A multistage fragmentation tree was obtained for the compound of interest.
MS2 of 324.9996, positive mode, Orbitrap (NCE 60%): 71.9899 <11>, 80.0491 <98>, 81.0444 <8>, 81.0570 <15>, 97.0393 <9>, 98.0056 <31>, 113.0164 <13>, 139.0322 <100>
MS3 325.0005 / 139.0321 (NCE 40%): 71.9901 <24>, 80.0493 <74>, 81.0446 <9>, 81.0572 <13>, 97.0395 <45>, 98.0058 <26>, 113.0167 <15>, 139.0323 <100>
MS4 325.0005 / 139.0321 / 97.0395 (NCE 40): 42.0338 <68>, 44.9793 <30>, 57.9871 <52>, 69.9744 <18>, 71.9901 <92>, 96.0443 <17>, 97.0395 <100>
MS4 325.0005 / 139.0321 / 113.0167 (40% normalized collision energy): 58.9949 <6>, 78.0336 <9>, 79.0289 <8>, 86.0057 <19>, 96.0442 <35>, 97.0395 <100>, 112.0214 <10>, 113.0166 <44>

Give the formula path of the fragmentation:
C13H14BrN2OS+, minus C7H7BrO gives C6H7N2S+, minus C2H2 gives C4H5N2S+
1. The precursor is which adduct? [M+H]+
2. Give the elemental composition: C13H13BrN2OS
3. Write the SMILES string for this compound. Cc1ccc(OCCSc2ncccn2)c(Br)c1
